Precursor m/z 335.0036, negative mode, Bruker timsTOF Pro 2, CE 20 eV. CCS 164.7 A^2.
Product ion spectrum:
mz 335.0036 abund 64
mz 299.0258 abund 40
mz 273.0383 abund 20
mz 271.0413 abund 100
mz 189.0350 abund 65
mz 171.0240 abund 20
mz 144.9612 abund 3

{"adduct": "[M-H]-", "candidate_formulas": "C12H14Cl2N2O3S (+2.0 ppm), C17H11Cl2FO2 (-3.4 ppm), C9H11F3O8S (-5.3 ppm), C13H6ClF5N2O (+5.9 ppm), C11H10F6OS2 (+9.4 ppm); 122 CHNOPSFCl formulas within 10 ppm", "formula": "C12H14Cl2N2O3S", "fragments": "299.0258 C12H12ClN2O3S-, 189.0350 C6H9N2O3S-, 171.0240 C6H7N2O2S-, 144.9612 C6H3Cl2-", "rdbe": "6", "smiles": "NC(=O)C1(NS(=O)(=O)c2c(Cl)cccc2Cl)CCCC1", "name": "1-(2,6-dichlorobenzenesulfonamido)cyclopentane-1-carboxamide"}
